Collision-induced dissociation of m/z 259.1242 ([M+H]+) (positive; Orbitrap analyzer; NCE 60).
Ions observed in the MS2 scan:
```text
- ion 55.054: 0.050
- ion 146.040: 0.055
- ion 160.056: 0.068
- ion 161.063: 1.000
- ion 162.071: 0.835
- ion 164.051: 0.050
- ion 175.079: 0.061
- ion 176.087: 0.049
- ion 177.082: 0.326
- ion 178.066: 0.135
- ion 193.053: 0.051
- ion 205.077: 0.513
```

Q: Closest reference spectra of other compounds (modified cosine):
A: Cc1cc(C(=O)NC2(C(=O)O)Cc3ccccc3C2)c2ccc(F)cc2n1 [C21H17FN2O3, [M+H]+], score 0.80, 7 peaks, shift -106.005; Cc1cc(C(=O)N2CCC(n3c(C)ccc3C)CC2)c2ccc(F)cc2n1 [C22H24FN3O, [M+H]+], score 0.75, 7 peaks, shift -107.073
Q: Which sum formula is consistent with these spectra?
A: C15H15FN2O
Q: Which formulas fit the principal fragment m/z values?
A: 205.077 C11H10FN2O+, 177.082 C10H10FN2+, 162.071 C10H9FN+, 161.063 C10H8FN+, 160.056 C10H7FN+, 146.040 C9H5FN+, 55.054 C4H7+
Q: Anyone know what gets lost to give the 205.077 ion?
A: C4H6
Q: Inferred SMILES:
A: Cc1cc(C(=O)NCC2CC2)c2ccc(F)cc2n1
